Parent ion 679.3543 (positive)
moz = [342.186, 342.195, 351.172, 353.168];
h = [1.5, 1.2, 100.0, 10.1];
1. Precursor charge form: [2M+Na]+
2. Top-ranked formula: C16H28N2O3S
3. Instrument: Bruker timsTOF Pro 2
4. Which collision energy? 20 eV
5. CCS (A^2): 257.6
